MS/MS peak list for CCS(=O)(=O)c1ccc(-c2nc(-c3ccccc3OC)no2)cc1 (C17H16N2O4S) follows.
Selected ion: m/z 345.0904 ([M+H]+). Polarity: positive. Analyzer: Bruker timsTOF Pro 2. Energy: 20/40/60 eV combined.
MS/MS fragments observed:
HIGH (>30%) | 121.029; 197.027
MID (5-30%) | 93.034 [C6H5O+]
LOW (<5%) | 92.026 [C6H4O+]; 104.026; 168.996
CCS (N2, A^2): 182.9
